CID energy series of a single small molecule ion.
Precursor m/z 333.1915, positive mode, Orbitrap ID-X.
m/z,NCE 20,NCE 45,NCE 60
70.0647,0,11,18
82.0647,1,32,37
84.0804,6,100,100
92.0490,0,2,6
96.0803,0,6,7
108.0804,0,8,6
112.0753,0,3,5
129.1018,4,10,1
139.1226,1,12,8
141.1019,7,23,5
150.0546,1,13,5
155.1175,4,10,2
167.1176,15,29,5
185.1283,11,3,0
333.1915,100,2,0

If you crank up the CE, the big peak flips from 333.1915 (C17H25N4O3+) to 84.0804 (C5H10N+).
adduct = [M+H]+
fragments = 167.1176 C9H15N2O+, 155.1175 C8H15N2O+, 150.0546 C8H8NO2+, 141.1019 C7H13N2O+, 139.1226 C8H15N2+, 129.1018 C6H13N2O+, 84.0804 C5H10N+, 82.0647 C5H8N+
formula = C17H24N4O3
smiles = c1ncc(OC)c(C)c1C(=O)NC1CN(C2CCCN(C)C2=O)C1
